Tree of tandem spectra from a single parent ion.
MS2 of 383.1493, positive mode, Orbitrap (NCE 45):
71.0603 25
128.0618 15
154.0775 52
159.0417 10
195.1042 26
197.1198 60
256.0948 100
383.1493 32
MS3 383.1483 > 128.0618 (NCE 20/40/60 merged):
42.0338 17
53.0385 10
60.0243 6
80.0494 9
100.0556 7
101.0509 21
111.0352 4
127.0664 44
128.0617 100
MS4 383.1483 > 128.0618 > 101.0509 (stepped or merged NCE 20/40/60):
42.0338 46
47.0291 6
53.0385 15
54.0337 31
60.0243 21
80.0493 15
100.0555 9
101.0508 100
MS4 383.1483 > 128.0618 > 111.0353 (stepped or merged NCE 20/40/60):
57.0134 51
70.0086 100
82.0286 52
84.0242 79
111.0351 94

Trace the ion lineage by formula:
C18H19F4N4O+ -(C13H12F3NO)-> C5H7FN3+ -(CHN)-> C4H6FN2+
C18H19F4N4O+ -(C13H12F3NO)-> C5H7FN3+ -(H3N)-> C5H4FN2+
{"adduct": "[M+H]+", "formula": "C18H18F4N4O", "smiles": "Cc1ncnc(N2CCN(C(=O)Cc3cccc(C(F)(F)F)c3)CC2)c1F"}
